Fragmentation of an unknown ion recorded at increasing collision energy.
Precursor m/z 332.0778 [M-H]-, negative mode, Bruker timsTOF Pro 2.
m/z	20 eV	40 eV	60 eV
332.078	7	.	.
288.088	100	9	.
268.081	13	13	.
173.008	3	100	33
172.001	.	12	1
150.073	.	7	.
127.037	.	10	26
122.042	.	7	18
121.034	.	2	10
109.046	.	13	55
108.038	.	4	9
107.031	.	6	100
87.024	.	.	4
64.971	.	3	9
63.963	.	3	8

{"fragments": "288.088 C13H16F2NO2S-; 268.081 C13H15FNO2S-; 173.008 C7H6FO2S-; 127.037 C7H5F2-; 109.046 C7H6F-", "formula": "C14H17F2NO4S", "smiles": "Cc1cc(S(=O)(=O)N2CCCCC2CC(=O)O)c(F)cc1F"}
